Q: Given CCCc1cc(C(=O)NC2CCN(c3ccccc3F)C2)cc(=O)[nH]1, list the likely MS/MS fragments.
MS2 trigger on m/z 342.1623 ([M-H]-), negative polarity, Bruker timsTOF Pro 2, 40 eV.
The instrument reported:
m/e: 94.030 107.038 108.046 108.082 120.045 134.060 136.077 219.114 342.164
Relative: 0.04 0.11 0.22 0.14 0.05 0.02 1.00 0.02 0.39
assignment: [C5H4NO-] - [C6H6NO-] [C7H10N-] [C7H6NO-] [C8H8NO-] [C8H10NO-] [C12H15N2O2-] [C19H21FN3O2-]
